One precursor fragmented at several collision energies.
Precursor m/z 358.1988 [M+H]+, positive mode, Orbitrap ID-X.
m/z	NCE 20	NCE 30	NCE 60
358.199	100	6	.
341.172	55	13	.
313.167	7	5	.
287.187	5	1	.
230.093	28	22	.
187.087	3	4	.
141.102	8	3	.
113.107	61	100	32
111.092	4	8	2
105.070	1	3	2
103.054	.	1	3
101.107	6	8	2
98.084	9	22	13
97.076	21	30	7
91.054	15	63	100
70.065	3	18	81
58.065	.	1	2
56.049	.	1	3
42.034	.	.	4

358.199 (C17H24N7O2+) dominates at low energy and 91.054 (C7H7+) at high energy.
Question: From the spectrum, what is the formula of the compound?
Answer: C17H23N7O2
Question: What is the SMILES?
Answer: N(C(=O)CN1CCN(C)CC1)c1c(C(N)=O)nnn1Cc1ccccc1
